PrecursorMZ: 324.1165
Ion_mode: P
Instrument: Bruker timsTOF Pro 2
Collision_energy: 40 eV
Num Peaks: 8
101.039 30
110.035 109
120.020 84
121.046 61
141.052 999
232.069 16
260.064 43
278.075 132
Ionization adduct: [M+H]+. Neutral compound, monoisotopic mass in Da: 323.1081. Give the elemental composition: C15H15F2N3O3. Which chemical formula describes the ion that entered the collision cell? C15H16F2N3O3+. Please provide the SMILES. CCOC(=O)c1cc(NC(=O)C(C)c2c(F)cccc2F)[nH]n1.
